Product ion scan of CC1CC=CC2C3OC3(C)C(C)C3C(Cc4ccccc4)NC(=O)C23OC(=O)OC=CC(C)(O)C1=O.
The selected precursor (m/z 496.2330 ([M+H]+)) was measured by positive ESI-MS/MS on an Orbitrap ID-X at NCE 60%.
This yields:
69.0333 100 C4H5O+
91.0540 999 C7H7+
93.0698 137 C7H9+
95.0853 108
105.0696 203 C8H9+
119.0856 119 C9H11+
120.0806 287 C8H10N+
129.0697 135
131.0853 159
141.0700 100 C11H9+
143.0853 121 C11H11+
159.0804 200
